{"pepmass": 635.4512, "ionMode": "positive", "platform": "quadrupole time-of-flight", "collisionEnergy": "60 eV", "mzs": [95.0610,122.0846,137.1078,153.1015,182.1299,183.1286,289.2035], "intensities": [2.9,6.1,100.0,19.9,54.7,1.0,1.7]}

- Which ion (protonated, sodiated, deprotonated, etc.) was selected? [2M+H]+
- Give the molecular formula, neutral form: C17H27N5O
- Report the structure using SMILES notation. O1CCC(CNCc2c[nH]nc2C(C)(C)C)C1c1ccnn1C
